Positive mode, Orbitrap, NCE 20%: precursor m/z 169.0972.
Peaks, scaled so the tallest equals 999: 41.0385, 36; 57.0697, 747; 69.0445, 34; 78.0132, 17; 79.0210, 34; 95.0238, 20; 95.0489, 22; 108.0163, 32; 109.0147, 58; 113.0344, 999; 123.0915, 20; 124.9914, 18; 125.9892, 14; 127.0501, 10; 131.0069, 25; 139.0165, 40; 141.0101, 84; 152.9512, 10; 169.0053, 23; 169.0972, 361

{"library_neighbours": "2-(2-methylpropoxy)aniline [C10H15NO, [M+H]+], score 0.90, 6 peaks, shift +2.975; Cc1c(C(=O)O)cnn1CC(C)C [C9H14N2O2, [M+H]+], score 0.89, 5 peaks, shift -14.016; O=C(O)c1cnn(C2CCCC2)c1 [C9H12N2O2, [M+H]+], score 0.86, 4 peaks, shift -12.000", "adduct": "[M+H]+", "formula": "C8H12N2O2", "fragments": "113.0344 C4H5N2O2+, 69.0445 C3H5N2+, 57.0697 C4H9+, 41.0385 C3H5+", "neutral_losses": "C4H8 (butene) to 113.0344", "diagnostic_ions": "57.0697 = butyl cation", "groups": "carboxylic acid; pyrazole", "smiles": "CC(C)Cn1cc(C(=O)O)cn1"}
